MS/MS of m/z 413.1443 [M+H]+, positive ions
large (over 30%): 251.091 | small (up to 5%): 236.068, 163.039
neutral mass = 412.1369
candidate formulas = C19H24O10 (+0.2 ppm), C18H27F3O3S2 (+4.0 ppm), C16H30ClN2O4PS (+4.3 ppm), C14H25ClF4N2O5 (-4.3 ppm); 94 CHNOPSFCl formulas within 5 ppm
formula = C19H24O10
smiles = COc1cc(C)c2c(OC)c(C)c(=O)oc2c1OC1OC(CO)C(O)C(O)C1O
instrument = Orbitrap ID-X
collision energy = NCE 30
